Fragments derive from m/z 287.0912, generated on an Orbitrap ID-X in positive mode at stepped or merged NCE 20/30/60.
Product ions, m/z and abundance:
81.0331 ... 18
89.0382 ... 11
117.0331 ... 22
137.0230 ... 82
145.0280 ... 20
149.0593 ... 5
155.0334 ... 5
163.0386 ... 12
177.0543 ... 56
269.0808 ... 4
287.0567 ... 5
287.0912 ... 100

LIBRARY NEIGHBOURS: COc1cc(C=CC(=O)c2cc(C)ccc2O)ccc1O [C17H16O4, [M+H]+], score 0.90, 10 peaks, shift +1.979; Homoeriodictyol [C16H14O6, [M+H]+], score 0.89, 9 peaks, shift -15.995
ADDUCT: [M+H]+
FORMULA: C16H14O5
CLASS: Phenylpropanoids and polyketides > Linear 1,3-diarylpropanoids
GROUPS: ketone, phenol, methoxy, benzene ring
SMILES: COc1cc(C=CC(=O)c2ccc(O)cc2O)ccc1O
NAME: Homobutein
MAIN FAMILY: Fabaceae
